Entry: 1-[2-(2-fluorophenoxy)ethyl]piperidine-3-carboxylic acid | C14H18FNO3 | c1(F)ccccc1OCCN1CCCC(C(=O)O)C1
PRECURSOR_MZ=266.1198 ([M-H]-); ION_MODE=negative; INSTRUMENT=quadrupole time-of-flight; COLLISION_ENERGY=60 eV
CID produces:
<x>91.019 111.025</x>
<ab>14 100</ab>
<ann>"C6H3O-" "C6H4FO-"</ann>
